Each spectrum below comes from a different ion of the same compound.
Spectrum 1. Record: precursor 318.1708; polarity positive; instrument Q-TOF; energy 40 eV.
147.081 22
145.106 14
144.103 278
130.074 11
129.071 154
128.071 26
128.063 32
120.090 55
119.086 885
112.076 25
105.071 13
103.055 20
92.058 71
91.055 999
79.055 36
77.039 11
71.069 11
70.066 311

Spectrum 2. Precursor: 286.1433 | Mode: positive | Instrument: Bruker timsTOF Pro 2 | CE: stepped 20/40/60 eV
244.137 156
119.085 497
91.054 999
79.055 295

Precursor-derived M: 317.1635 from 318.1708 as [M+H]+; 317.1622 from 286.1433 as [M+H-CH3OH]+.
1. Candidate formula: C18H23NO4
2. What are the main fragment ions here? from the [M+H]+ precursor, 144.103 C7H14NO2+, 129.071 C10H9+, 119.086 C9H11+, 91.055 C7H7+, 70.066 C4H8N+
3. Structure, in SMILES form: COC(=O)CC1CCCN1C(=O)C1(c2ccccc2)CC(O)C1
